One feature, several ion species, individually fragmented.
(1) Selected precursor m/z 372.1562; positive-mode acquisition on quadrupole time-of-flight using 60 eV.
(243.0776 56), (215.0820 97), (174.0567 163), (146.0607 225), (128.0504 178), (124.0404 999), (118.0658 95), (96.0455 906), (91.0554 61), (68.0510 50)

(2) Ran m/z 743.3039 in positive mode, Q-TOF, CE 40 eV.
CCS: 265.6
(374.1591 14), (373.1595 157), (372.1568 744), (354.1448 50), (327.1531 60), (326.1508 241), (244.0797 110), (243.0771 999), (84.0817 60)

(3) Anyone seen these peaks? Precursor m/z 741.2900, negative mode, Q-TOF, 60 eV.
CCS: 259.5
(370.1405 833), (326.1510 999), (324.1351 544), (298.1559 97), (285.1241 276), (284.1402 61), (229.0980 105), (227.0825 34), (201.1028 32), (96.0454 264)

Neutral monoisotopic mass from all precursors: 371.1489 from 372.1562 as [M+H]+, 371.1483 from 743.3039 as [2M+H]+, 371.1486 from 741.2900 as [2M-H]-.
Formula	C19H21N3O5
Fragments	from the [M+H]+ precursor, 174.0567 C10H8NO2+, 146.0607 C9H8NO+, 128.0504 C9H6N+, 124.0404 C6H6NO2+, 96.0455 C5H6NO+
Smiles	Cc1nc(C)c(C(=O)Nc2cccc(C(=O)N3CCCCC3C(=O)O)c2)o1
Name	1-[3-(2,4-dimethyl-1,3-oxazole-5-amido)benzoyl]piperidine-2-carboxylic acid
